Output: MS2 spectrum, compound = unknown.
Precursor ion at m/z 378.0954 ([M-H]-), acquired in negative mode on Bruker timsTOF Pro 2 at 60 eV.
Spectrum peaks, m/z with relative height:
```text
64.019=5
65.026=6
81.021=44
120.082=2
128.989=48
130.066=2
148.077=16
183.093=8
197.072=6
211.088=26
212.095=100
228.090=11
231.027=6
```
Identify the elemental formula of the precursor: C17H20N3O3S2-
Formula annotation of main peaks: 212.095 C13H12N2O-, 211.088 C13H11N2O-, 183.093 C12H11N2-, 148.077 C9H10NO-, 128.989 C4H3NO2S-
What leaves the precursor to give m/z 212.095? C4H8NO2S2
Q: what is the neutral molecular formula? C17H21N3O3S2
Total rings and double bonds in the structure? 9
Inferred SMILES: Cc1cccc(NC(=O)c2cc(S(=O)(=O)N3CCSCC3)c[nH]2)c1C
